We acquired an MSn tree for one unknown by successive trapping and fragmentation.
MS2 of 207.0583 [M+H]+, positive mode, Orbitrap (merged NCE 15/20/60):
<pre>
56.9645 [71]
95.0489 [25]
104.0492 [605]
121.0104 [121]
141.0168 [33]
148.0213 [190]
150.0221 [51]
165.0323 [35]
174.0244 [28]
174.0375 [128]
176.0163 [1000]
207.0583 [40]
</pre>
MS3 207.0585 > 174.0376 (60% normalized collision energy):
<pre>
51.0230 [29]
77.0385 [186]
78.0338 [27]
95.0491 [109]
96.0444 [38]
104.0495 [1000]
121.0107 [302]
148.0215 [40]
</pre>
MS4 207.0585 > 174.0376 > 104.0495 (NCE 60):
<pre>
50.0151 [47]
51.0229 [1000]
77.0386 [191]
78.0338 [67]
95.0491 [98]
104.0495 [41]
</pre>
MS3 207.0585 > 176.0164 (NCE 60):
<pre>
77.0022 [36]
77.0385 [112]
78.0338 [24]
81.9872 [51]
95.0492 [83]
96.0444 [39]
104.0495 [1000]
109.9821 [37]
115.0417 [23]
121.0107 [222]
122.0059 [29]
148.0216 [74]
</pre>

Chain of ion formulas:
C10H11N2OS+ -(H3NO)-> C10H8NS+
C10H11N2OS+ -(CH5N)-> C9H6NOS+
{"formula": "C10H10N2OS", "smiles": "CNC(=O)c1sccc1-n1cccc1"}
